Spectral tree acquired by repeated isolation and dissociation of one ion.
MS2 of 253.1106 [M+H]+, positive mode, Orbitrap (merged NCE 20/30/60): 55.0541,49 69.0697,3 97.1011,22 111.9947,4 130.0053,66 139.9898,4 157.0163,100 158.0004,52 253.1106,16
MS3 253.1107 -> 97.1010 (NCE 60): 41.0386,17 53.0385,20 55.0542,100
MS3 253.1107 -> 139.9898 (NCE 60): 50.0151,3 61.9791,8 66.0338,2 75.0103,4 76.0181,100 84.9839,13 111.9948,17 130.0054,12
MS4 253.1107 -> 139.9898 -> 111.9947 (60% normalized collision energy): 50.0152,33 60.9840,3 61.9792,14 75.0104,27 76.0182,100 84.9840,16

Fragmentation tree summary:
C13H18ClN2O+ -(C6H5ClN2O)-> C7H13+
C13H18ClN2O+ -(C7H15N)-> C6H3ClNO+ -(CO)-> C5H3ClN+
{"formula": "C13H17ClN2O", "smiles": "CC(NC(=O)c1ncccc1Cl)C1CCCC1"}
